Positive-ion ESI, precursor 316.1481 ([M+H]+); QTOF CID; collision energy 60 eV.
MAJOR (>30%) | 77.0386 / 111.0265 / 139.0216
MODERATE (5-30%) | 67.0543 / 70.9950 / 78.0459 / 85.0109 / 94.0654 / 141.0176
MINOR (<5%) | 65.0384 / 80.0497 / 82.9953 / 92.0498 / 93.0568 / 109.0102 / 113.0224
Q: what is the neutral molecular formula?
C17H21N3OS
Can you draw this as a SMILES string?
Cc1cc(C(=O)N2CCN(Cc3cccnc3)CC2)c(C)s1
Which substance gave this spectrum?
1-(2,5-dimethylthiophene-3-carbonyl)-4-[(pyridin-3-yl)methyl]piperazine
